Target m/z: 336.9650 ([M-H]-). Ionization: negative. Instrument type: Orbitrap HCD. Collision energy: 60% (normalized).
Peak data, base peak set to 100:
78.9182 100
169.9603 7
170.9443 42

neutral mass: 337.9725
formula: C13H11BrN2O2S
precursor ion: C13H10BrN2O2S-
fragments: 170.9443 C6H4BrO-; 78.9182 Br-
smiles: Brc1cccc(OCC(=O)NN=Cc2cccs2)c1
name: 2-(3-bromophenoxy)-N'-(2-thienylmethylene)acetohydrazide
